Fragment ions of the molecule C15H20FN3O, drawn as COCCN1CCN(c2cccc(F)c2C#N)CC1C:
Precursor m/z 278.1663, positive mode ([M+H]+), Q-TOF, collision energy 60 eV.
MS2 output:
mid-size peaks, 5-30%: [155.0358,161.0509 [C9H6FN2+]]
big peaks, above 30% of base peak: [70.0653 [C4H8N+],95.0297 [C6H4F+],100.0184 [C7H2N+],120.0246 [C7H3FN+],122.0402 [C7H5FN+],127.0293 [C8H3N2+],134.0403 [C8H5FN+],135.0480 [C8H6FN+],146.0405 [C9H5FN+],147.0357 [C8H4FN2+],148.0560 [C9H7FN+],163.0672 [C9H8FN2+],187.0662 [C11H8FN2+]]
Ion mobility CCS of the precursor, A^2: 163.8
